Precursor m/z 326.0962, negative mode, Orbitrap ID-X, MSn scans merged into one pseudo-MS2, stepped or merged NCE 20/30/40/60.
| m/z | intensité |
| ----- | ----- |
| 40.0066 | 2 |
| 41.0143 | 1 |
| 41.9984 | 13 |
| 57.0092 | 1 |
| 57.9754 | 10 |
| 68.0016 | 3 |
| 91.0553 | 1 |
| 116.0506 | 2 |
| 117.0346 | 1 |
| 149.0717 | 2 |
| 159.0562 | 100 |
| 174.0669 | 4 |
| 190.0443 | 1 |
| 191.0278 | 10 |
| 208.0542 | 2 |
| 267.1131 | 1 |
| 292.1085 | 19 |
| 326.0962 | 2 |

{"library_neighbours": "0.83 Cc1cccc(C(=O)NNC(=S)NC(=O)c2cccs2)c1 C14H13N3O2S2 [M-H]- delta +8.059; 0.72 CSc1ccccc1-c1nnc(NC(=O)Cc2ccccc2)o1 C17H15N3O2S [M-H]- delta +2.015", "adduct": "[M-H]-", "neutral_mass": "327.1041", "formula": "C17H17N3O2S", "smiles": "Cc1cccc(C(=O)NC(=S)NNC(=O)Cc2ccccc2)c1"}
